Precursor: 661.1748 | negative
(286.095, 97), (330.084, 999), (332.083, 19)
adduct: [2M-H]-
neutral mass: 331.0912
formula: C14H21NO4S2
fragments: 330.084 C14H20NO4S2-
instrument: Bruker timsTOF Pro 2
collision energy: 40 eV
ccs: 238.6
